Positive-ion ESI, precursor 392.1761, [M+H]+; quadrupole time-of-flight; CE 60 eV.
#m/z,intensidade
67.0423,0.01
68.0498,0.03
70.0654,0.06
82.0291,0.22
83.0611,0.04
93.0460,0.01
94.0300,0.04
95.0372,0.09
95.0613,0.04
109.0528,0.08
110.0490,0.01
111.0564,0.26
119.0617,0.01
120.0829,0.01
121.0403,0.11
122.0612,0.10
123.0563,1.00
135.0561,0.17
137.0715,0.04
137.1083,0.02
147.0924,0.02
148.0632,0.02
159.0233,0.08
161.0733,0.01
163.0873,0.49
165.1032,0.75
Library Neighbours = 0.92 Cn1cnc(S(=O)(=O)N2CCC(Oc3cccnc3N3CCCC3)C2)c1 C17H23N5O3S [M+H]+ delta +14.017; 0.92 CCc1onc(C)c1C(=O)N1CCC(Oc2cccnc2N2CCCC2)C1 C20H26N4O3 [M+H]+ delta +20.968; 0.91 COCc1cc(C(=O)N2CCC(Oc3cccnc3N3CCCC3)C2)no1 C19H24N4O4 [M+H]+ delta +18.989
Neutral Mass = 391.1678
Candidate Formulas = C18H25N5O3S (+2.6 ppm), C10H30ClN9OS2 (-3.8 ppm), C10H21F4N9O3 (-3.9 ppm), C14H29F3N3O2PS (+4.6 ppm); 98 CHNOPSFCl formulas within 10 ppm
Formula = C18H25N5O3S
Fragments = 165.1032 C9H13N2O+; 163.0873 C9H11N2O+; 135.0561 C7H7N2O+; 123.0563 C6H7N2O+; 122.0612 C7H8NO+; 121.0403 C6H5N2O+; 82.0291 C4H4NO+; 70.0654 C4H8N+
Diagnostic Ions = 70.0654 = pyrrolinium (proline/pyrrolidine immonium)
Rdbe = 9
Name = 3-({1-[(1,4-dimethyl-1H-pyrazol-5-yl)sulfonyl]pyrrolidin-3-yl}oxy)-2-(pyrrolidin-1-yl)pyridine
Smiles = Cc1cnn(C)c1S(=O)(=O)N1CCC(Oc2cccnc2N2CCCC2)C1
